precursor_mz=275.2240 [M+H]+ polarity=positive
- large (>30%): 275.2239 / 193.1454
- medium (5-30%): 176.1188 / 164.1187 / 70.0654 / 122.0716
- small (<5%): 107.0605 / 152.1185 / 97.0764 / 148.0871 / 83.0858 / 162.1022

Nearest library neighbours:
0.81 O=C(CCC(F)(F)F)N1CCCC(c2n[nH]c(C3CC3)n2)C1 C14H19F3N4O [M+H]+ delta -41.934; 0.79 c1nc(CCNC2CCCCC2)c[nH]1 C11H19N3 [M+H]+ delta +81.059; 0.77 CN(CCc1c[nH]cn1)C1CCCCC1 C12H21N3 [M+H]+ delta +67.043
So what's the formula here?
C16H26N4
Determine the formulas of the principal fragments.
193.1454 C10H17N4+, 176.1188 C10H14N3+, 164.1187 C9H14N3+
Identify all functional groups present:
secondary amine; pyrrolidine; pyrimidine
Propose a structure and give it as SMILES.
Cc1cc(CNC2CCCCC2)nc(N2CCCC2)n1
What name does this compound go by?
N-{[6-methyl-2-(pyrrolidin-1-yl)pyrimidin-4-yl]methyl}cyclohexanamine
Which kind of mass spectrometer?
Bruker timsTOF Pro 2
Which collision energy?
20/40/60 eV combined
Collision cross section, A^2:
171.6
